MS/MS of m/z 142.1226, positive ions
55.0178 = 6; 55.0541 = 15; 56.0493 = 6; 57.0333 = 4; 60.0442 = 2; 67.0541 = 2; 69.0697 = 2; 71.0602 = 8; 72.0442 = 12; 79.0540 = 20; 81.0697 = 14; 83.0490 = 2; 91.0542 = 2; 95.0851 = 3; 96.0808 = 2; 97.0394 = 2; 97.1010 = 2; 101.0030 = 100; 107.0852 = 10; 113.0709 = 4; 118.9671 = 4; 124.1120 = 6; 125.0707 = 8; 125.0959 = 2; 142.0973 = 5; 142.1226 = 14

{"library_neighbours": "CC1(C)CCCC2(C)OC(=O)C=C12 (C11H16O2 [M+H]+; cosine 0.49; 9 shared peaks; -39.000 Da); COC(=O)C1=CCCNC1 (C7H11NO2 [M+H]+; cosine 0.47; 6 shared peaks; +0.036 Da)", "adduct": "[M+H-H2O]+", "formula": "C8H17NO2", "instrument": "Orbitrap ID-X", "collision_energy": "20% (normalized)"}
